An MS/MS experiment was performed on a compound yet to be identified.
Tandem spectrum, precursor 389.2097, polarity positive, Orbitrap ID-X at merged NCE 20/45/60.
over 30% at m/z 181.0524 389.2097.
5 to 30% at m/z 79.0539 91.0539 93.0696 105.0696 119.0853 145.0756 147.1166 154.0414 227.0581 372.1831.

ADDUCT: [M+H]+
NEUTRAL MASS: 388.2030
PRECURSOR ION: C21H30ClN4O+
FRAGMENTS: 372.1831 C21H27ClN3O+, 181.0524 C9H10ClN2+, 147.1166 C11H15+, 145.0756 C9H9N2+, 119.0853 C9H11+, 105.0696 C8H9+, 93.0696 C7H9+, 91.0539 C7H7+
NEUTRAL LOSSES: H3N (ammonia) to 372.1831
FORMULA: C21H29ClN4O
RDBE: 9
GROUPS: amide; secondary amine; aniline nitrogen; pyridine; piperidine; pyrrolidine; aryl chloride
NAME: 1'-[5-chloro-6-(pyrrolidin-1-yl)pyridine-2-carbonyl]-8-azaspiro[bicyclo[3.2.1]octane-3,2'-piperidine]
SMILES: c1(C(=O)N2CCCCC23CC2CCC(C3)N2)ccc(Cl)c(N2CCCC2)n1
